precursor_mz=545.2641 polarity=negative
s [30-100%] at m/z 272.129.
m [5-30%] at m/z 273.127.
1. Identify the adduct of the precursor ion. [2M-H]-
2. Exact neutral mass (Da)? 273.1365
3. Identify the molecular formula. C16H19NO3
4. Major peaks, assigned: 272.129 C16H18NO3-
5. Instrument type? Bruker timsTOF Pro 2
6. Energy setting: 20 eV
7. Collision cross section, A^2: 233.1
